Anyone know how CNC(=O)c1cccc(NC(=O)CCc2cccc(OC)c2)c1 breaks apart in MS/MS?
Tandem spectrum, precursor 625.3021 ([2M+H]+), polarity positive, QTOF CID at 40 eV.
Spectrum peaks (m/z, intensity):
135.080:3 151.087:100 163.076:8 282.114:50 313.156:64
Collision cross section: 232.1
